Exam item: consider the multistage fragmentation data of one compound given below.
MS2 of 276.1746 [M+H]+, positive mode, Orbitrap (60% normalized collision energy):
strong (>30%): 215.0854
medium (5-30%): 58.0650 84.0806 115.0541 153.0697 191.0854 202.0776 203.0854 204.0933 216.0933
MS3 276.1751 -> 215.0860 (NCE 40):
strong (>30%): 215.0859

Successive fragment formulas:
C20H22N+ -(C3H11N)-> C17H11+
What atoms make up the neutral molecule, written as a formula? C20H21N
Identify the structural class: Benzenoids / Dibenzocycloheptenes
Proposed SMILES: CN(C)CCC=C1c2ccccc2C=Cc2ccccc21
Name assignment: cyclobenzaprine
